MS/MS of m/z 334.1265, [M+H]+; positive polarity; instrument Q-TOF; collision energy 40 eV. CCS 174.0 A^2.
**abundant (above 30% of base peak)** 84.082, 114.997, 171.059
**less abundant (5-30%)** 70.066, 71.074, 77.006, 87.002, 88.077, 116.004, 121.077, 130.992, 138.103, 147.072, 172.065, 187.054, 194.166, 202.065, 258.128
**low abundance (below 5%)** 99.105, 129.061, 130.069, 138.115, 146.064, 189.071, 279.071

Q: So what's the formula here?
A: C13H23N3O3S2
Q: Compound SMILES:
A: C1(C)(C)CN(S(=O)(=O)c2cn(C(C)CC)cn2)CCS1=O
